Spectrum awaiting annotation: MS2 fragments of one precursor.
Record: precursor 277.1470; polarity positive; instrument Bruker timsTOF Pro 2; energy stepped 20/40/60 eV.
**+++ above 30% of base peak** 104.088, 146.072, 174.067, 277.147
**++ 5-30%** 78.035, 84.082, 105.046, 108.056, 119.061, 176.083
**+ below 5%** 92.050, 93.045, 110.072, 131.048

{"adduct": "[M+H]+", "neutral_mass": "276.1386", "formula": "C14H17FN4O", "rdbe": "8", "smiles": "Cc1cc2ncc(C(=O)N3CCC(C)(F)C3)c(C)n2n1"}
